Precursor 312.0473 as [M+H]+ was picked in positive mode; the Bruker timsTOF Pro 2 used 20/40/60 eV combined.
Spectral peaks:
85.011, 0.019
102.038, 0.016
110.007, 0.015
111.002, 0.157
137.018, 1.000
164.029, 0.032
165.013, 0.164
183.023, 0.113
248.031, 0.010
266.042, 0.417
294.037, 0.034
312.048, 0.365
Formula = C12H13N3O3S2
Groups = carboxylic acid, amide, thioether, imidazole, thiazole
Name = 3-(2-{imidazo[2,1-b][1,3]thiazol-6-yl}acetamido)thiolane-3-carboxylic acid
Smiles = O=C(Cc1cn2ccsc2n1)NC1(C(=O)O)CCSC1
